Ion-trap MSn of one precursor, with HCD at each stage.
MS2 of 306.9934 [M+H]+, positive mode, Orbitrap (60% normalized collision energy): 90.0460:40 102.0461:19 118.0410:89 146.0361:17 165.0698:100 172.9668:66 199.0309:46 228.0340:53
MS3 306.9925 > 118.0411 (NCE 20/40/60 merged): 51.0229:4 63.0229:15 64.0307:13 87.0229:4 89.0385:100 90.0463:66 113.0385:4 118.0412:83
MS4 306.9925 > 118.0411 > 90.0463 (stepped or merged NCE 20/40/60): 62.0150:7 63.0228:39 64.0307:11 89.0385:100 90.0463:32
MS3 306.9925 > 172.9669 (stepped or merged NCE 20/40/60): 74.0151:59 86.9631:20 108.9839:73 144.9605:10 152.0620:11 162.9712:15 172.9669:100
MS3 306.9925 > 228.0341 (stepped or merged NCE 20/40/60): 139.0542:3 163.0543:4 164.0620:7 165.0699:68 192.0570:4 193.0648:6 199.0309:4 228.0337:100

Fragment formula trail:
C15H9Cl2O3+ -(C7H3Cl2O2)-> C8H6O+ -(CO)-> C7H6+
C15H9Cl2O3+ -(CClO2)-> C14H9ClO+
- Formula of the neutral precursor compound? C15H8Cl2O3
- Connectivity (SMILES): O=c1cc(Oc2c(Cl)cccc2Cl)c2ccccc2o1
